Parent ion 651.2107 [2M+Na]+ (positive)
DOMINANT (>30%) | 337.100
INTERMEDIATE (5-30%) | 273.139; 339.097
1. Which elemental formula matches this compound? C14H19FN2O3S
2. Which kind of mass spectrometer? Bruker timsTOF Pro 2
3. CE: 40 eV
4. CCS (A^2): 237.5
